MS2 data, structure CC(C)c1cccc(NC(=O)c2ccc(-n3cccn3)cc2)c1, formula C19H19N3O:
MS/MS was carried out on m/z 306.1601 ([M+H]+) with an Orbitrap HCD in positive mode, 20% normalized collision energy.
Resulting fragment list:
145.076 4 C9H9N2+
171.055 23 C10H7N2O+
264.113 31 C16H14N3O+
306.160 100 C19H20N3O+
